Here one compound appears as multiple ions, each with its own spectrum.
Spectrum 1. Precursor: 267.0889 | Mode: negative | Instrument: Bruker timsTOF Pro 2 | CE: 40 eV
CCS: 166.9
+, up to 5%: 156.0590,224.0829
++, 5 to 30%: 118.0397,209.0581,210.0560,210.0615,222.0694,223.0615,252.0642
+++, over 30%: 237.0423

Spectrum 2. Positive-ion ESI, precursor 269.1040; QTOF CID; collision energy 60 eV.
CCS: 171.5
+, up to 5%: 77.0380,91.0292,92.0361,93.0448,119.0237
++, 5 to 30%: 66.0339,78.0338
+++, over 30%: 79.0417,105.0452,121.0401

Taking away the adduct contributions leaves 268.0962 from 267.0889 as [M-H]-, 268.0967 from 269.1040 as [M+H]+.
Formula	C14H12N4O2
Fragments	from the [M+H]+ precursor, 79.0417 C5H5N+, 78.0338 C5H4N+, 66.0339 C4H4N+
Name	6-ethyl-4-[3-(pyridin-4-yl)-1,2,4-oxadiazol-5-yl]-1,2-dihydropyridin-2-one
Smiles	CCc1cc(-c2nc(-c3ccncc3)no2)cc(=O)[nH]1
